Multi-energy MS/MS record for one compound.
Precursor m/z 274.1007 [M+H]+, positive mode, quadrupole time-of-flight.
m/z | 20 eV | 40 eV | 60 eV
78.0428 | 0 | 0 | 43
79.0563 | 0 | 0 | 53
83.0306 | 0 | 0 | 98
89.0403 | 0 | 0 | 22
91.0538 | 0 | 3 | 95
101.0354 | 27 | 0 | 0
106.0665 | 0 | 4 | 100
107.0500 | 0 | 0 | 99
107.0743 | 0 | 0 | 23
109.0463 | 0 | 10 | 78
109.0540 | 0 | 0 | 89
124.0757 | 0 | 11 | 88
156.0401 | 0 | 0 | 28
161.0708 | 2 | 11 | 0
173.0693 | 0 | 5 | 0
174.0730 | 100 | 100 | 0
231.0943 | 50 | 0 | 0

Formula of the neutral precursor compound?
C11H13F2N3O3
Give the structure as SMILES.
N(CC(=O)Nc1cccc(OC(F)F)c1C)C(N)=O
